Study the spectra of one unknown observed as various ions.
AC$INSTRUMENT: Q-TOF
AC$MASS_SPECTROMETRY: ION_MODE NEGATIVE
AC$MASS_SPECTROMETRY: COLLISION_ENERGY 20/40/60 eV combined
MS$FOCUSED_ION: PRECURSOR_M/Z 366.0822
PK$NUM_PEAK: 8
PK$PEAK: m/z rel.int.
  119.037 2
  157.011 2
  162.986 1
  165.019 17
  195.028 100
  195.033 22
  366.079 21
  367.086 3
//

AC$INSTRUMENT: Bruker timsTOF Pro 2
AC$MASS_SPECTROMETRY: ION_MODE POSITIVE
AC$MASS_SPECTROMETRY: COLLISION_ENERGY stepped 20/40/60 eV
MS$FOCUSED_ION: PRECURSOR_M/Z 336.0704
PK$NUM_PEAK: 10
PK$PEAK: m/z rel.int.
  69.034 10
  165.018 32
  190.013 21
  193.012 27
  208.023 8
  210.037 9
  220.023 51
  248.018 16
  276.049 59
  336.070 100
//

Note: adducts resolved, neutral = 367.0895 from 366.0822 as [M-H]-, 367.0893 from 336.0704 as [M+H-CH3OH]+.
{"formula": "C17H18FNO5S", "fragments": "from the [M-H]- precursor, 195.028 C10H8FOS-", "smiles": "COCc1c(C(=O)NC2(C(=O)OC)CCOC2)sc2cccc(F)c12"}
